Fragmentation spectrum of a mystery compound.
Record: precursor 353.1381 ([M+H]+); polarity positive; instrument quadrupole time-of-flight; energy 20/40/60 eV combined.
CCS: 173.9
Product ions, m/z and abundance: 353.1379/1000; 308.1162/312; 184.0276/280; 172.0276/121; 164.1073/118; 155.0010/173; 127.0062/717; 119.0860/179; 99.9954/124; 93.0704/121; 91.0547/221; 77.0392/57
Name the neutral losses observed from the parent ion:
CH3NO (formamide (or NH3 + CO)) to 308.1162
Provide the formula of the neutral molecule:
C16H21ClN4O3
Best-matching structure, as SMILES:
Cc1ncc(Cl)c(C(=O)N2CCC(C3CCC(C(N)=O)O3)CC2)n1
